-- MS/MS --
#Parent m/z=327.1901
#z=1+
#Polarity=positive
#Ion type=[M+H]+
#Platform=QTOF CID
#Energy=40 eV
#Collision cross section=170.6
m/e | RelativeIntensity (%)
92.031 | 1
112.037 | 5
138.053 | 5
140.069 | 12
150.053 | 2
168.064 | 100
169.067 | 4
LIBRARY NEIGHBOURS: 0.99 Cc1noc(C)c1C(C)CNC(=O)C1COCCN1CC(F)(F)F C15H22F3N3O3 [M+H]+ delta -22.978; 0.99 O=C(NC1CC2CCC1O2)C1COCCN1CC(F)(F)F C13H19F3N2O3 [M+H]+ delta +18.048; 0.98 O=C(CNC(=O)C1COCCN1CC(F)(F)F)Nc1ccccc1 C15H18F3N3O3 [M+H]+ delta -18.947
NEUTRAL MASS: 326.1817
CANDIDATE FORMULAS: C14H25F3N2O3 (+3.4 ppm), C20H26N2S (+3.5 ppm), C10H24F2N8S (+4.8 ppm), C15H32FO2PS (-5.0 ppm); 32 CHNOPSFCl formulas within 10 ppm
FORMULA: C14H25F3N2O3
FRAGMENTS: 168.064 C6H9F3NO+; 140.069 C5H9F3N+; 138.053 C5H7F3N+; 112.037 C3H5F3N+
SMILES: CC(C)(C)CC(CO)NC(=O)C1COCCN1CC(F)(F)F
